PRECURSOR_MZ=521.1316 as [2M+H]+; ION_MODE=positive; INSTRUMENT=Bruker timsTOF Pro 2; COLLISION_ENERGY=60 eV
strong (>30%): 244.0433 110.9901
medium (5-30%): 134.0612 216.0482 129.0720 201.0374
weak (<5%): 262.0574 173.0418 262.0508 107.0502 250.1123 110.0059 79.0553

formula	C13H12N2O2S
smiles	NC(=O)c1cccc(CNC(=O)c2cccs2)c1
